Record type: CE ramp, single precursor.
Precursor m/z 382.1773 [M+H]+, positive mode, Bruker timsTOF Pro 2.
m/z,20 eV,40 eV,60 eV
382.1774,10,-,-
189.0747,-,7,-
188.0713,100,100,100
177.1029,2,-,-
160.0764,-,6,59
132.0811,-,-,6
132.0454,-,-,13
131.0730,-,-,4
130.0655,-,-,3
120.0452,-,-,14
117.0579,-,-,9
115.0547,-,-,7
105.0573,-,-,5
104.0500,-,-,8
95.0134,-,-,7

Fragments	188.0713 C11H10NO2+; 160.0764 C10H10NO+; 132.0454 C8H6NO+; 120.0452 C7H6NO+
Formula	C21H23N3O4
Smiles	O=C(c1ccco1)N1CCC(NC(=O)c2ccc(N3CCCC3=O)cc2)CC1
